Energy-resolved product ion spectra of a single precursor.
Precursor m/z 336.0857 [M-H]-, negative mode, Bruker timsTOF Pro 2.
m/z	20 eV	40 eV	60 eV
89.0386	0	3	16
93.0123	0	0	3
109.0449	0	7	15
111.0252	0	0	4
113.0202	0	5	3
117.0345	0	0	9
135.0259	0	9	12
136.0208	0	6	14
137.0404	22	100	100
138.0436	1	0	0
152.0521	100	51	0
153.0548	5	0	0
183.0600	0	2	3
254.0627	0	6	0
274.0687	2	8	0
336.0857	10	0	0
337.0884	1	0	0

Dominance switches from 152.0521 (C8H7FNO-) to 137.0404 (C8H6FO-) across the collision energy range.
Formula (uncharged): C17H14F3NO3
Suggested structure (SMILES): Cc1cc(F)cc(C(=O)NC(CC(=O)O)c2ccc(F)cc2F)c1
Compound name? 3-(2,4-difluorophenyl)-3-[(3-fluoro-5-methylphenyl)formamido]propanoic acid
